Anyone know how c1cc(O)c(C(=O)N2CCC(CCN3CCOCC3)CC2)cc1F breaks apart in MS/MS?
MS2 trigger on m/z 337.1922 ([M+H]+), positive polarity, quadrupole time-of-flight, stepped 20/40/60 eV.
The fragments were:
112.112;100 [C7H14N+] 337.193;53 [C18H26FN2O3+] 199.181;20 [C11H23N2O+] 139.019;17 [C7H4FO2+] 111.024;3 [C6H4FO+] 83.029;3 [C5H4F+]
Collision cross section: 173.5
